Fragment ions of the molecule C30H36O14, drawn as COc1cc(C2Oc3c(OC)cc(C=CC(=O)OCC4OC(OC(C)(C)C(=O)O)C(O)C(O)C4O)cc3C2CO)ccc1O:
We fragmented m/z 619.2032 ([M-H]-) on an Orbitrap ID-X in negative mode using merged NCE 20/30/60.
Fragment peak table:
59.013 <25>  85.029 <23>  93.034 <21>  103.040 <34>  111.045 <20>  119.050 <502>  163.040 <999>  173.045 <44>  191.056 <56>  265.091 <89>  323.091 <25>  337.091 <555>  353.101 <62>
